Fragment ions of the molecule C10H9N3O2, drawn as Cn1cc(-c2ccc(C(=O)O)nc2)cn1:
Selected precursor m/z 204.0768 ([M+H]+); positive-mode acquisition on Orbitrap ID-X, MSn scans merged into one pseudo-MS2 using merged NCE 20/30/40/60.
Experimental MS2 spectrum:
51.023	27
63.023	127
77.038	31
80.049	53
90.034	125
95.049	57
103.054	21
104.049	130
105.045	24
108.044	27
116.037	22
117.045	22
118.052	26
126.055	29
131.060	92
135.055	88
143.048	45
158.071	476
176.082	999
204.077	431
